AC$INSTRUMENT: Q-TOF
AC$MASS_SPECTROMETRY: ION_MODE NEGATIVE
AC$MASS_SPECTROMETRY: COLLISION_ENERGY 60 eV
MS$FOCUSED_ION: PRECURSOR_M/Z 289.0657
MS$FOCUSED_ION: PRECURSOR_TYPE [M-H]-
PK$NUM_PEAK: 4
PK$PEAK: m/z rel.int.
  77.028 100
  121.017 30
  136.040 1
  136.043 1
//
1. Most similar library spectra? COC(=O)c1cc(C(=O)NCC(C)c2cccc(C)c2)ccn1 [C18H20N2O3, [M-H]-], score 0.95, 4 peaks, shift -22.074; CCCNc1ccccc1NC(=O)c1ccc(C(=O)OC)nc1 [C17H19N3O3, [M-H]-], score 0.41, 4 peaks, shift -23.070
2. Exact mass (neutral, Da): 290.0725
3. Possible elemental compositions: C9H17F2O6P (-0.4 ppm), C14H14N2O3S (+1.6 ppm), C13H16ClFO4 (+3.0 ppm), C8H17Cl2FN4O2 (+5.9 ppm), C13H17Cl2FN2 (-7.9 ppm); 55 CHNOPSFCl formulas within 10 ppm
4. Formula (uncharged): C14H14N2O3S
5. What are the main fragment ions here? 121.017 C6H3NO2-; 77.028 C5H3N-
6. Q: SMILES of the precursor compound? COC(=O)c1cncc(C(=O)NCCc2ccsc2)c1
